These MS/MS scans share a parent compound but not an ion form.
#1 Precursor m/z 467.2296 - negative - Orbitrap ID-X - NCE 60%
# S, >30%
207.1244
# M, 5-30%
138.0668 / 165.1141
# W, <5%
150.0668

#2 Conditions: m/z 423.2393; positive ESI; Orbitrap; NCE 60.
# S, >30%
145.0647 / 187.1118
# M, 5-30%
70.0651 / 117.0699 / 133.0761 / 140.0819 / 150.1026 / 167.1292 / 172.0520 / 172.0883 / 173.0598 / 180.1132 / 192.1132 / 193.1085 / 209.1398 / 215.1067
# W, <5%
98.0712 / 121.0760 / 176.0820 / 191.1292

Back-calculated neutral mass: 422.2314 from 467.2296 as [M+HCOO]-, 422.2320 from 423.2393 as [M+H]+.
Q: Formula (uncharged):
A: C24H30N4O3
Q: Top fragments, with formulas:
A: from the [M+H]+ precursor, 209.1398 C10H17N4O+, 187.1118 C13H15O+, 173.0598 C11H9O2+, 145.0647 C10H9O+, 117.0699 C9H9+
Q: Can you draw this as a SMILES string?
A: CC(=O)Nc1cn[nH]c1C1CCCN(C(=O)Cc2coc3cc(C)c(C(C)C)cc23)C1
